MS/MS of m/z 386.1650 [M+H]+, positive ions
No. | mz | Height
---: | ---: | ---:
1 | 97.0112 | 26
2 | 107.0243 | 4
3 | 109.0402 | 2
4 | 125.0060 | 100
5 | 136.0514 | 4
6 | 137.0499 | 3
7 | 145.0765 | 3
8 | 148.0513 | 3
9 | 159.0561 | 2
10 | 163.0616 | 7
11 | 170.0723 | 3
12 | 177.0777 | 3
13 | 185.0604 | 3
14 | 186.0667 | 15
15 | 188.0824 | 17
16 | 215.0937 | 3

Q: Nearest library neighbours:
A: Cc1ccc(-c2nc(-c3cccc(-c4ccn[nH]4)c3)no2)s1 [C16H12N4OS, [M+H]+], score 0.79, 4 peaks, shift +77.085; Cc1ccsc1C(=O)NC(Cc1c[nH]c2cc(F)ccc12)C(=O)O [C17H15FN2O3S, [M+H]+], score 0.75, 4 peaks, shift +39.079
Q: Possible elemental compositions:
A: C19H23N5O2S (+1.2 ppm), C19H20FN5O3 (+7.0 ppm), C15H26ClF6NO (-7.8 ppm); 87 CHNOPSFCl formulas within 10 ppm
Q: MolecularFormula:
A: C19H23N5O2S
Q: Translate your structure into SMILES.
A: Cc1cscc1C(=O)NC(C)C1CCN(c2ncnc3onc(C)c23)CC1
Q: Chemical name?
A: 4-methyl-N-[(1R)-1-(1-{3-methyl-[1,2]oxazolo[5,4-d]pyrimidin-4-yl}piperidin-4-yl)ethyl]thiophene-3-carboxamide
Q: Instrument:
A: Bruker timsTOF Pro 2
Q: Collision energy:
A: 60 eV
Q: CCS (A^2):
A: 191.1
